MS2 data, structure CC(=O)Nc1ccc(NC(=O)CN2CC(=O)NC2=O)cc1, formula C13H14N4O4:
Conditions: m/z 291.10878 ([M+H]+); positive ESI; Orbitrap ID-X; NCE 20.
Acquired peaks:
large (> 30 %): 113.03438 [C4H5N2O2+], 151.08649 [C8H11N2O+]
medium (5–30 %): 163.08655 [C9H11N2O+]
small (≤ 5 %): 141.02940 [C5H5N2O3+]
